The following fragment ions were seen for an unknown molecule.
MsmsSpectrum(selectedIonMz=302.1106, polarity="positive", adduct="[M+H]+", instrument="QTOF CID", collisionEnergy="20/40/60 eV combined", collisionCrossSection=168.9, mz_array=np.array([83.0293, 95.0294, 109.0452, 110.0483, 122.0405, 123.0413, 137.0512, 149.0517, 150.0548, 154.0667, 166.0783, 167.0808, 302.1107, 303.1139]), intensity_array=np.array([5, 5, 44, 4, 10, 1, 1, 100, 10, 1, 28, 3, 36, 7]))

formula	C16H13F2N3O
smiles	O=C(Cc1ccccc1F)NCc1nc2cc(F)ccc2[nH]1
